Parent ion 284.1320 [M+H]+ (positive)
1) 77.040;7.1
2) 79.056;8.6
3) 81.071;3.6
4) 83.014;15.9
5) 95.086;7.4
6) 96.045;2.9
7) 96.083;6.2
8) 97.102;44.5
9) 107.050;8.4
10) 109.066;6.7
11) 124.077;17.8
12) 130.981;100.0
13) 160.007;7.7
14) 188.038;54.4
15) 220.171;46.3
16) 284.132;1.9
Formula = C14H21NO3S
Groups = sulfonamide; furan
Smiles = C=CCN(CC1CCCCC1)S(=O)(=O)c1ccco1
Instrument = Bruker timsTOF Pro 2
Collision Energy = 20/40/60 eV combined
Ccs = 160.3
